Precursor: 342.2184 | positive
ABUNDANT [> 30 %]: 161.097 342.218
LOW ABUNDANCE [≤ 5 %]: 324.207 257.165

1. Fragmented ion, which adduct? [M+H]+
2. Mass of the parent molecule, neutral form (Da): 341.2103
3. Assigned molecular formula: C20H27N3O2
4. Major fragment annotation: 324.207 C20H26N3O+; 161.097 C11H13O+
5. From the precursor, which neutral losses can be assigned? H2O (water) to 324.207
6. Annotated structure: CCn1ccnc1C1OCCC1NCc1cccc2c1OC(C)(C)C2
7. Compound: (2S,3S)-N-[(2,2-dimethyl-2,3-dihydro-1-benzofuran-7-yl)methyl]-2-(1-ethyl-1H-imidazol-2-yl)oxolan-3-amine
8. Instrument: Bruker timsTOF Pro 2
9. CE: 20 eV
10. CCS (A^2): 180.7
